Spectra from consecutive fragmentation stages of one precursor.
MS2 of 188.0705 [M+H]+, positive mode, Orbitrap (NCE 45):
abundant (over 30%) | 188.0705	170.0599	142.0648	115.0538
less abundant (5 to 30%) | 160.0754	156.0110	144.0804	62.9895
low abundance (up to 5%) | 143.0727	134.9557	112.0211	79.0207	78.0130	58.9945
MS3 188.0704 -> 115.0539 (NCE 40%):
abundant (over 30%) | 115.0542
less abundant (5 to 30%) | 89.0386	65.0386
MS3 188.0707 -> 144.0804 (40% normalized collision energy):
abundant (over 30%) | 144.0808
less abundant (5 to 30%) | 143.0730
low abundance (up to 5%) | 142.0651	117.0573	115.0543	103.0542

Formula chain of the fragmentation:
C11H10NO2+ -(CO2)-> C10H10N+
Elemental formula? C11H9NO2. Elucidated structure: Cc1c(C(=O)O)cnc2ccccc12.
